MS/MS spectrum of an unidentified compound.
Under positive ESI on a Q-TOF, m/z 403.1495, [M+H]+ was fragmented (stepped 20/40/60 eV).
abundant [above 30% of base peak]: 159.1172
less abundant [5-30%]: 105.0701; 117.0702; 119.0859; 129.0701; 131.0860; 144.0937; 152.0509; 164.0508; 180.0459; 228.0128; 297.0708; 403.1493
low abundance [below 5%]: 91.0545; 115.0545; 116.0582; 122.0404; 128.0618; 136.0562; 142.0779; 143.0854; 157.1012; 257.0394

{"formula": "C21H23FN2O3S", "smiles": "Cc1cccc(C2CCCN2S(=O)(=O)c2cc3c(cc2F)NC(=O)CC3)c1C"}
